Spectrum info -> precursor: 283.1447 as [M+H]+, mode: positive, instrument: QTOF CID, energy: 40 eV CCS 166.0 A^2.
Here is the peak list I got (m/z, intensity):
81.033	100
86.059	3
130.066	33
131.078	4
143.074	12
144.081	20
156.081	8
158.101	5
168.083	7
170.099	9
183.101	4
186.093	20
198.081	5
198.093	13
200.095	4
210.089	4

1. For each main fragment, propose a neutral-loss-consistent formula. 198.093 C13H12NO+; 186.093 C12H12NO+; 144.081 C10H10N+; 130.066 C9H8N+; 81.033 C5H5O+
2. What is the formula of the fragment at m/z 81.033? C5H5O+
3. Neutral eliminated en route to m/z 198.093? C4H7NO
4. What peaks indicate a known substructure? 130.066 = indolylmethyl (quinolinium)
5. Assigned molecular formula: C17H18N2O2
6. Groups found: amide, benzene ring, indole, furan
7. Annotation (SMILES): O=C(CCCc1c[nH]c2ccccc12)NCc1ccco1
